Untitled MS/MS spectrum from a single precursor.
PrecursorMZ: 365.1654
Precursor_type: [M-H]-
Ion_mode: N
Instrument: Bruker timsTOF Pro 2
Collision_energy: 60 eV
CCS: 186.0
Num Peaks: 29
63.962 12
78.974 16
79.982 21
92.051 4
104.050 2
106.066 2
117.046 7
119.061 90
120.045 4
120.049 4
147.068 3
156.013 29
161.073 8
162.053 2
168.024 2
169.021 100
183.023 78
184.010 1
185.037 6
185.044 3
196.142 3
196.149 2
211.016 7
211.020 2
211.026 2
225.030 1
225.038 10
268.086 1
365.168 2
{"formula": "C17H26N4O3S", "rdbe": "7", "smiles": "C1CCN2CC(C)N(CC(=O)NCc3ccc(S(N)(=O)=O)cc3)CC12", "name": "2-{3-methyl-octahydropyrrolo[1,2-a]pyrazin-2-yl}-N-[(4-sulfamoylphenyl)methyl]acetamide"}
